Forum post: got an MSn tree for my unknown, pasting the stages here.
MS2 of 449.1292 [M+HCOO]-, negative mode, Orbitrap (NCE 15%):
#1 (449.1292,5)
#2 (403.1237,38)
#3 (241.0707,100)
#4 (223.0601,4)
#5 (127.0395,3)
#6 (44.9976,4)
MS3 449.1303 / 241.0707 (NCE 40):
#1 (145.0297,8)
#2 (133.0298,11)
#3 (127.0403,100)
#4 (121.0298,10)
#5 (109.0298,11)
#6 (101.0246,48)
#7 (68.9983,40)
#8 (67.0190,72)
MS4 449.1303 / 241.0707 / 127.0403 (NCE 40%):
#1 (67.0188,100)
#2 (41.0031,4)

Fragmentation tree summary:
C18H25O13-, minus C7H12O7 gives C11H13O6-, minus C5H6O3 gives C6H7O3-
- Based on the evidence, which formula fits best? C17H24O11
- Write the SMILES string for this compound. COC(=O)C1=COC(OC2OC(CO)C(O)C(O)C2O)C2C1C=CC2(O)CO
- Molecule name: Gardenoside
- Taxonomic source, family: Rubiaceae
